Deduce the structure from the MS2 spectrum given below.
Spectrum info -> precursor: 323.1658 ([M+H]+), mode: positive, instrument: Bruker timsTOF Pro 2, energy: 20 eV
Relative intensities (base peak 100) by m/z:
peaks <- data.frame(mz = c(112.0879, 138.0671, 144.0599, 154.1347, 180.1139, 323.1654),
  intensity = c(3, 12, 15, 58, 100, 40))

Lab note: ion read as [M+H]+, so M = 323.1658 - 1.0073 = 322.1585 Da.
The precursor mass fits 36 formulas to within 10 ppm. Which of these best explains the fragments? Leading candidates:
C18H23FO4 +1.5 ppm, 100%
C15H24F2O5 -2.0 ppm, 100%
C14H22N6OS +2.9 ppm, 100%
C18H26O3S -5.4 ppm, 100%
C11H18N10O2 -9.0 ppm, 100%
Both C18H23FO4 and C14H22N6OS rationalize the MS/MS pattern to the same extent, and the correct formula is C14H22N6OS (+2.9 ppm, RDBE 7).
Top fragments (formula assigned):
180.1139 C9H14N3O+, loss of C5H9N3S
154.1347 C8H16N3+, loss of C6H7N3OS
144.0599 C5H10N3S+, loss of C9H13N3O
138.0671 C6H8N3O+, loss of C8H15N3S
112.0879 C5H10N3+, loss of C9H13N3OS
Annotation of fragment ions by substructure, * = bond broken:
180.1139 *C(=O)Nc1c(C)nn(C(C)C)c1C
154.1347 *Nc1c(C)nn(C(C)C)c1C
144.0599 *Nc1nnc(C(C)C)s1
138.0671 *C(=O)Nc1c(C)nn(*)c1C
Compound: 1-[3,5-dimethyl-1-(propan-2-yl)-1H-pyrazol-4-yl]-3-[5-(propan-2-yl)-1,3,4-thiadiazol-2-yl]urea. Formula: C14H22N6OS. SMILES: Cc1nn(C(C)C)c(C)c1NC(=O)Nc1nnc(C(C)C)s1.
